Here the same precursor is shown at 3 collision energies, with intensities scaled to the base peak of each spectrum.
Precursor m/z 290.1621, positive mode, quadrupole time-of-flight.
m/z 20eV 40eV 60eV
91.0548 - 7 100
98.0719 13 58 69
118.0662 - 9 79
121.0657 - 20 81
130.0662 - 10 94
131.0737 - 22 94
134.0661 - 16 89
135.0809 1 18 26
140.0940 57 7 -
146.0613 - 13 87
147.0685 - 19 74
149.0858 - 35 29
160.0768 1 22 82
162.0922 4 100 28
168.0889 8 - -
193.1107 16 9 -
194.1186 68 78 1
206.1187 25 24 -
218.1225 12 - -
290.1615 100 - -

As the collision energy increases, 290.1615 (C14H20N5O2+) gives way to 91.0548 (C7H7+) as the dominant ion.
- Anyone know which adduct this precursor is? [M+H]+
- Which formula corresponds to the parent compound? C14H19N5O2
- Report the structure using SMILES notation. c1c(OC)cccc1C1CN(Cc2nnn(C)n2)CCO1
- Can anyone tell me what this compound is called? 2-(3-methoxyphenyl)-4-[(2-methyl-2H-1,2,3,4-tetrazol-5-yl)methyl]morpholine
